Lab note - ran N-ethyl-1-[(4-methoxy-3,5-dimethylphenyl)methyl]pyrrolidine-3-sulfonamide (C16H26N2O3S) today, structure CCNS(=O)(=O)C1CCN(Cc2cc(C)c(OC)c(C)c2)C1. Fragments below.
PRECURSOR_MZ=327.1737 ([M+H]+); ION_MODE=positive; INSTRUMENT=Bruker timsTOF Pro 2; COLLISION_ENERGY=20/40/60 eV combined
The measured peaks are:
91.0553 | 4 C7H7+; 105.0710 | 8 C8H9+; 133.0659 | 3 C9H9O+; 134.0736 | 5 C9H10O+; 149.0976 | 100 C10H13O+
